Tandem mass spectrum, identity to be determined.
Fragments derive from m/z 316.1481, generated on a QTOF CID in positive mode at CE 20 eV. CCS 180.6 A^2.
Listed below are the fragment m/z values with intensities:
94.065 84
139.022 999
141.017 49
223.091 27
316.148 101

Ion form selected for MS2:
[M+H]+
MolecularFormula:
C17H21N3OS
Please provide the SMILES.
C(c1cccnc1)N1CCN(C(=O)c2cc(C)sc2C)CC1
